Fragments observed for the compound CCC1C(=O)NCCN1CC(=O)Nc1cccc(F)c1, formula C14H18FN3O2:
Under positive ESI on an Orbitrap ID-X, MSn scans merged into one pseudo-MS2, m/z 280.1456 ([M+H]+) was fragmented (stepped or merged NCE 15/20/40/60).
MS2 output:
42.034 | 55 C2H4N+,
44.049 | 133 C2H6N+,
56.049 | 456 C3H6N+,
58.065 | 141 C3H8N+,
70.065 | 123 C4H8N+,
72.044 | 664 C3H6NO+,
73.076 | 69 C3H9N2+,
84.081 | 159 C5H10N+,
113.107 | 727 C6H13N2+,
124.056 | 135 C7H7FN+,
141.102 | 168 C7H13N2O+,
152.087 | 85,
195.093 | 336 C10H12FN2O+,
209.109 | 58 C11H14FN2O+,
252.151 | 1000 C13H19FN3O+,
280.146 | 152 C14H19FN3O2+
